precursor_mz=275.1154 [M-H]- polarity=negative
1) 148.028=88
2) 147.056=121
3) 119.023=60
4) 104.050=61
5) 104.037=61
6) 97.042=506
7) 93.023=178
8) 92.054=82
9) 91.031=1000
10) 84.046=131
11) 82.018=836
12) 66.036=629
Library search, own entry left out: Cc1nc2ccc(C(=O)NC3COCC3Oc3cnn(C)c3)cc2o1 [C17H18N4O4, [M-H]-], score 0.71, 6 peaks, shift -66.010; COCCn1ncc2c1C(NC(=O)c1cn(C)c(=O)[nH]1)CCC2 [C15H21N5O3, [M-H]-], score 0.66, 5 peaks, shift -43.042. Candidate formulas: C13H16N4O3 (+1.6 ppm), C8H16F4N4O2 (+6.3 ppm), C12H20O7 (+6.4 ppm); 16 CHNOPSFCl formulas within 10 ppm. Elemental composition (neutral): C13H16N4O3. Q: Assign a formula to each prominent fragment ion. 148.028 C7H4N2O2-; 147.056 C8H7N2O-; 97.042 C4H5N2O-; 91.031 C5H3N2-; 84.046 C4H6NO-; 82.018 C3H2N2O-; 66.036 C4H4N-. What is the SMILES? Cn1cc(OC2COCC2NC(=O)c2ccc[nH]2)cn1. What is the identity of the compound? N-[(3S,4S)-4-[(1-methyl-1H-pyrazol-4-yl)oxy]oxolan-3-yl]-1H-pyrrole-2-carboxamide. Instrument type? Bruker timsTOF Pro 2. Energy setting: 60 eV. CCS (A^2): 160.1.
